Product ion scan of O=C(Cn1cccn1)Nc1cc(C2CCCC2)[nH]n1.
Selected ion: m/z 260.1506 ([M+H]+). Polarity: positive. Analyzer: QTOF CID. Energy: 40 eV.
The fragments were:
30-100%: 164.119 [C9H14N3+], 152.119 [C8H14N3+], 81.045 [C4H5N2+]
5-30%: 192.113 [C10H14N3O+], 178.098 [C9H12N3O+], 162.103 [C9H12N3+], 124.051 [C5H6N3O+], 110.071 [C5H8N3+], 109.064, 96.056 [C4H6N3+], 84.056 [C3H6N3+], 69.045 [C3H5N2+]
CCS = 164.2
